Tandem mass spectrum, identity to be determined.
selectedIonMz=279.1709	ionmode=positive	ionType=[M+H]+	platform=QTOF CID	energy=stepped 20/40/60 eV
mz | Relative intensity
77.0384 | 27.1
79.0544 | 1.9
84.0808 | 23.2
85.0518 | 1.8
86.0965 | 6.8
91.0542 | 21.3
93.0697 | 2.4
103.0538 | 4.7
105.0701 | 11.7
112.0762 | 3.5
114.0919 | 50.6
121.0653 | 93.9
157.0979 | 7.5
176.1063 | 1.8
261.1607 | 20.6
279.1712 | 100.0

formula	C15H22N2O3
groups	amide; alcohol; tertiary amine; benzene ring; morpholine
name	4-ethyl-N-{[3-(hydroxymethyl)phenyl]methyl}morpholine-2-carboxamide
smiles	CCN1CCOC(C(=O)NCc2cccc(CO)c2)C1
